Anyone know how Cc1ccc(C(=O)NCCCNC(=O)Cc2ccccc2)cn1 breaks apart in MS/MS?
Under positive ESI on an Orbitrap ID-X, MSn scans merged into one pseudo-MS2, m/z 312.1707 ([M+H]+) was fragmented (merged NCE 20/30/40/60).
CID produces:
> pk 42.034 7 [C2H4N+]
> pk 50.015 4
> pk 51.023 14
> pk 65.039 88
> pk 91.054 34 [C7H7+]
> pk 92.049 100 [C6H6N+]
> pk 110.060 14
> pk 120.044 44 [C7H6NO+]
> pk 161.096 2 [C11H13O+]
> pk 175.123 14 [C11H15N2+]
> pk 176.107 19 [C11H14NO+]
> pk 177.102 33 [C10H13N2O+]
> pk 194.129 2 [C10H16N3O+]
> pk 312.171 6 [C18H22N3O2+]
